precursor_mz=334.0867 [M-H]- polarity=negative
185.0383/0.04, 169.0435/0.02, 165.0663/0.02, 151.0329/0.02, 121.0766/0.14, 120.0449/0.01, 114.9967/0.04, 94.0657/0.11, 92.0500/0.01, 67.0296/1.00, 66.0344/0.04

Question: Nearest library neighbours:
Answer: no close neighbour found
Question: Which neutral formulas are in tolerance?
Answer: C15H17N3O4S (0.0 ppm), C8H14F5N7S (-3.5 ppm), C7H17Cl2F2N9 (-3.7 ppm), C18H16F3NS (-4.7 ppm); 42 CHNOPSFCl formulas within 5 ppm
Question: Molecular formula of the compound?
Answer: C15H17N3O4S
Question: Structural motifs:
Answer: carboxylic acid; aniline nitrogen; sulfonamide; benzene ring; pyrazole
Question: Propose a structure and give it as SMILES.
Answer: CN(c1ccc(C(=O)O)cc1)S(=O)(=O)c1ccnn1C1CCC1
Question: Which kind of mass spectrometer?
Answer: Orbitrap ID-X
Question: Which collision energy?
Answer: NCE 60%
